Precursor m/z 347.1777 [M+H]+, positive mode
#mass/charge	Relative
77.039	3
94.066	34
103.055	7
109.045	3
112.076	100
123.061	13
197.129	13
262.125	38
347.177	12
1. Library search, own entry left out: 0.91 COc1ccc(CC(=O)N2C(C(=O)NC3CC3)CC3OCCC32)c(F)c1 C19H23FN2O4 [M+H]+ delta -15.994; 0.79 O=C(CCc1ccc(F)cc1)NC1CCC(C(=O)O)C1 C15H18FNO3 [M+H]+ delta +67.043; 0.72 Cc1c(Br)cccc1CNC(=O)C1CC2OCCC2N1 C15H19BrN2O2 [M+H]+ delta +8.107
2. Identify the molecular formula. C19H23FN2O3
3. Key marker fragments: 109.045 = fluorobenzyl
4. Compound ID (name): rac-(3aR,5R,6aR)-N-cyclopropyl-4-[3-(2-fluorophenyl)propanoyl]-hexahydro-2H-furo[3,2-b]pyrrole-5-carboxamide
5. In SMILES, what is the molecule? O=C(NC1CC1)C1CC2OCCC2N1C(=O)CCc1ccccc1F
6. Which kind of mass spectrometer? Bruker timsTOF Pro 2
7. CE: 20/40/60 eV combined
8. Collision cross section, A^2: 174.3
